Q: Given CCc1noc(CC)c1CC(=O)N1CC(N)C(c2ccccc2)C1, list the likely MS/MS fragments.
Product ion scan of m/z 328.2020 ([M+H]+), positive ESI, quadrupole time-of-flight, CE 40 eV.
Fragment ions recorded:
82.065 7 C5H8N+
85.039 3 C3H5N2O+
91.055 16 C7H7+
105.071 2 C8H9+
110.060 65 C6H8NO+
110.097 2 C7H12N+
117.069 7 C9H9+
120.082 3 C8H10N+
127.055 2 C10H7+
128.050 2 C9H6N+
128.062 8 C10H8+
129.070 52 C10H9+
138.091 29 C8H12NO+
144.082 4 C10H10N+
146.097 100 C10H12N+
188.108 14 C12H14NO+
